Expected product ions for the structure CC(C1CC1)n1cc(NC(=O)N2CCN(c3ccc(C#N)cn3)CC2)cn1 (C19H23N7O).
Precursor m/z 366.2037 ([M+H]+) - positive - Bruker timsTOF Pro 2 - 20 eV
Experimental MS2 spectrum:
# intense
189.114 [C10H13N4+] / 298.141 [C14H16N7O+]
# moderate
146.072 [C8H8N3+] / 178.098 [C9H12N3O+] / 215.093 [C11H11N4O+] / 366.204 [C19H24N7O+]
# faint
69.071 [C5H9+]
